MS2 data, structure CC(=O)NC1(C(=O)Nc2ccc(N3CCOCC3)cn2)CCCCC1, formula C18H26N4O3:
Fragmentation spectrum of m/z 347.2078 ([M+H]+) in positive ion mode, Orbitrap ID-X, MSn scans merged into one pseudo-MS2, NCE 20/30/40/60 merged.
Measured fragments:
43.0179 2
56.0495 7
65.0385 4
78.0337 3
80.0494 3
81.0698 5
82.0287 2
92.0494 3
95.0603 25
96.0681 32
98.0964 48
119.0603 3
122.0712 3
135.0916 3
140.1069 14
180.1131 100
181.0972 72
204.1132 77
329.1970 50
347.2074 15
